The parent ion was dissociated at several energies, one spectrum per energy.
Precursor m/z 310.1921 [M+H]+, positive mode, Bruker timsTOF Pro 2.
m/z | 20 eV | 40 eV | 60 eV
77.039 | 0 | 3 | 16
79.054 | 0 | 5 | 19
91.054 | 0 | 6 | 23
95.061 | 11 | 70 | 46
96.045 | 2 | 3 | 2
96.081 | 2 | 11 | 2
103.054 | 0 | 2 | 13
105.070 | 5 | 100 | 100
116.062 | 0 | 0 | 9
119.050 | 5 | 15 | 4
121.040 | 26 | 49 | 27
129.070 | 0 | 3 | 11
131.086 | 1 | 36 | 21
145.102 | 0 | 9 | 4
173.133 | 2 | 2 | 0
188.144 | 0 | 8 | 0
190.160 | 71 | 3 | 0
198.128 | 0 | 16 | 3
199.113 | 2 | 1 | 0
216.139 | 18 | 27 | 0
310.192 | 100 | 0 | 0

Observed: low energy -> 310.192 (C19H24N3O+) base peak; high energy -> 105.070 (C8H9+) base peak.
Label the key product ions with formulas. 216.139 C14H18NO+; 198.128 C14H16N+; 190.160 C13H20N+; 131.086 C10H11+; 129.070 C10H9+; 121.040 C6H5N2O+; 105.070 C8H9+; 103.054 C8H7+
What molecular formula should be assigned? C19H23N3O
2D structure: Cc1cccc(C2CCCCCN2C(=O)Nc2ccncc2)c1
